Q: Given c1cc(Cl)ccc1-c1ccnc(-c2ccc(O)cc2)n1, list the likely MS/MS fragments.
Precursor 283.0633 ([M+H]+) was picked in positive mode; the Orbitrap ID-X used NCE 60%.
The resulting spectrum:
102.0463(197)
120.0442(96)
129.0446(59)
137.0151(999)
138.0104(25)
144.0442(36)
164.0261(28)
171.0553(128) "C10H7N2O+"
255.0683(39) "C15H12ClN2+"
283.0633(159) "C16H12ClN2O+"
